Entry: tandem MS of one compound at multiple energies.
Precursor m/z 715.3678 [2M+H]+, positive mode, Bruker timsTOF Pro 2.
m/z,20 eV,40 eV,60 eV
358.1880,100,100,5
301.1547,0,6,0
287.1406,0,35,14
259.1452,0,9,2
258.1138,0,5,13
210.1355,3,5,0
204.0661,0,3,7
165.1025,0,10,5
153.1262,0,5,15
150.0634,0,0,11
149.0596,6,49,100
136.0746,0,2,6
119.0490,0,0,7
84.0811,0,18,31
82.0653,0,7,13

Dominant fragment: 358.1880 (C18H24N5O3+) at low energy, 149.0596 (C9H9O2+) at high energy.
Molecular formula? C18H23N5O3
What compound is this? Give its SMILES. Cc1c(C(=O)NC(C)c2ccc3c(c2)OCO3)nnn1C1CCNCC1
